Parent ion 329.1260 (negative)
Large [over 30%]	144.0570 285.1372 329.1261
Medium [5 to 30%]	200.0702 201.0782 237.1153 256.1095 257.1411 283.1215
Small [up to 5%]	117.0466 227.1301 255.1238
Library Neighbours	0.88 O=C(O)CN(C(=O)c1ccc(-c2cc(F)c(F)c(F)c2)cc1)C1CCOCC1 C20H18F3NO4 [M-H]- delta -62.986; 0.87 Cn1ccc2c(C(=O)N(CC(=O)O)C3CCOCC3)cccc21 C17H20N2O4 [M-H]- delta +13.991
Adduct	[M-H]-
Candidate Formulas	C11H21F3N4O2S (-1.4 ppm), C16H18N4O4 (+1.4 ppm), C12H25F2N2O2PS (-2.9 ppm), C18H22ClF3 (-8.9 ppm), C16H23FO4S (+9.6 ppm); 55 CHNOPSFCl formulas within 10 ppm
Formula	C16H18N4O4
Fragments	285.1372 C15H17N4O2-, 283.1215 C15H15N4O2-, 257.1411 C14H17N4O-, 256.1095 C14H14N3O2-, 237.1153 C14H13N4-, 201.0782 C10H9N4O-, 144.0570 C8H6N3-
Groups	carboxylic acid; amide; benzene ring
Smiles	C(=O)(O)CN(C(=O)c1ccc(-n2cncn2)cc1)C1CCOCC1
Instrument	Bruker timsTOF Pro 2
Collision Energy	20 eV
Ccs	183.9
